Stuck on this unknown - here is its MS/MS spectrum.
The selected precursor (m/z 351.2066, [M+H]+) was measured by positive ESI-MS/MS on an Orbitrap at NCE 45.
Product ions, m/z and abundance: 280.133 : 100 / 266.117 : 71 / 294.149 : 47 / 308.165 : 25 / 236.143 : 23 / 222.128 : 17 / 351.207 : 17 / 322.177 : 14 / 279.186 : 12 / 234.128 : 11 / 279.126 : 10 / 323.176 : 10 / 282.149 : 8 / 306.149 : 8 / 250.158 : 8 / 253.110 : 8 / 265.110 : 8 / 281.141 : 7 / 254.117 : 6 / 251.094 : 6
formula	C22H26N2O2
class	Alkaloids and derivatives / Eburnan-type alkaloids
name	vinpocetine
smiles	CCOC(=O)C1=CC2(CC)CCCN3CCc4c(n1c1ccccc41)C32
reported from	Catharanthus roseus
